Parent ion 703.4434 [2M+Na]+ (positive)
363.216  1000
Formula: C20H28N4O
Instrument: Bruker timsTOF Pro 2
Collision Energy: 20 eV
Ccs: 259.7
